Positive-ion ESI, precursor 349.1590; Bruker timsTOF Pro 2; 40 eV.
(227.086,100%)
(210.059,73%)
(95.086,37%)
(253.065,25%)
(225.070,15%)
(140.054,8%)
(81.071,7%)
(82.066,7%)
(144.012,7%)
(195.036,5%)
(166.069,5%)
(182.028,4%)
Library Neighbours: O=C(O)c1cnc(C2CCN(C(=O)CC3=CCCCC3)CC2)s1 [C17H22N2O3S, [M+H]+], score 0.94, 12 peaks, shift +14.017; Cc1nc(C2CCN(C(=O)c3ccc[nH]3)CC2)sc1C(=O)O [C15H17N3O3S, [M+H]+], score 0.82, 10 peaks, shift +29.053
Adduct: [M+H]+
Formula: C18H24N2O3S
Precursor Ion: C18H25N2O3S+
Fragments: 253.065 C11H13N2O3S+; 210.059 C10H12NO2S+; 95.086 C7H11+
Rdbe: 8
Groups: carboxylic acid; amide; piperidine; thiazole
Smiles: Cc1nc(C2CCN(C(=O)CC3=CCCCC3)CC2)sc1C(=O)O
